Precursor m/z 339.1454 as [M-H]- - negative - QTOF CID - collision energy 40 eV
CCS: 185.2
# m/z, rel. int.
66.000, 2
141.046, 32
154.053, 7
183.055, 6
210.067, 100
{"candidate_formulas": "C10H24N6O5S (-0.6 ppm), C18H20N4O3 (-2.5 ppm), C12H26Cl2N6O (-5.4 ppm), C14H28O7S (-8.5 ppm); 52 CHNOPSFCl formulas within 10 ppm", "formula": "C18H20N4O3", "smiles": "COCC1CN(C(=O)CN2Cc3c(cnn3-c3ccccc3)C2=O)C1"}
